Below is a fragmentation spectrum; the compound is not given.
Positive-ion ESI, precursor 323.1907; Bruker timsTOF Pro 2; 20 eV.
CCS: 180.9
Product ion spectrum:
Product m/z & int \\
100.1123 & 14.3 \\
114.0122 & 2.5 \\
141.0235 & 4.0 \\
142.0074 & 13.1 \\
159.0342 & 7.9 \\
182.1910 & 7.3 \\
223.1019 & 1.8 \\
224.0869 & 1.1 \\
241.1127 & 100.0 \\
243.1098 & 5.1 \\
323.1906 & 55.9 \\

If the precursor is [M+H]+, then M = 323.1907 - 1.0073 = 322.1834 Da.
Within 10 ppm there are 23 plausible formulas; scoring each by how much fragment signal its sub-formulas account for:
C16H26N4OS +2.1 ppm, 100%
C14H28FN2O3P +3.9 ppm, 97%
C13H24F2N4O3 +5.5 ppm, 96%
With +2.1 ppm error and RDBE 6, C16H26N4OS fits the fragments better than the alternatives.
Assign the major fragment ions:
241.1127 C10H17N4OS+, loss of C6H10
182.1910 C12H24N+, loss of C4H3N3OS
159.0342 C4H7N4OS+, loss of C12H20
142.0074 C4H4N3OS+, loss of C12H23N
100.1123 C6H14N+, loss of C10H13N3OS
What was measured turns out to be O=C(CSc1nnc[nH]1)N(C1CCCCC1)C1CCCCC1, i.e. C16H26N4OS.
